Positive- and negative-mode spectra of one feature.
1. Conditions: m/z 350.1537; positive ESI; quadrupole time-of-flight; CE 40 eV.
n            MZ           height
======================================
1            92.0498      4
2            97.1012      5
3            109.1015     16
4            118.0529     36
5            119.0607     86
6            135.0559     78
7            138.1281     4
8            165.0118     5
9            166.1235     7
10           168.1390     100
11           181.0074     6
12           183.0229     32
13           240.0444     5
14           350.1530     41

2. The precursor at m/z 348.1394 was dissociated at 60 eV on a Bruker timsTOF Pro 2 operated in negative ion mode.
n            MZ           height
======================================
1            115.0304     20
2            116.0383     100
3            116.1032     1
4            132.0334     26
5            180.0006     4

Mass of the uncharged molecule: 349.1464 from 350.1537 as [M+H]+, 349.1467 from 348.1394 as [M-H]-.
- Best-fit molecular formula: C17H23N3O3S
- For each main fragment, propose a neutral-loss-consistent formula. from the [M+H]+ precursor, 168.1390 C10H18NO+; 166.1235 C10H16NO+; 119.0607 C7H7N2+; 118.0529 C7H6N2+; 109.1015 C8H13+
- SMILES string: O=S(=O)(c1c[nH]c2ncccc12)N1CCOC2(CCCCCC2)C1
